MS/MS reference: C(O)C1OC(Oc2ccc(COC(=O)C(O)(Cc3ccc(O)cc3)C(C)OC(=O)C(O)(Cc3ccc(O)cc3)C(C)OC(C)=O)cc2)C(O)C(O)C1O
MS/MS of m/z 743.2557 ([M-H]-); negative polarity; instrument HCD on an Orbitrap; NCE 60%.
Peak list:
mass;Int.
163.076;1.00
59.013;0.64
134.037;0.33
106.042;0.09
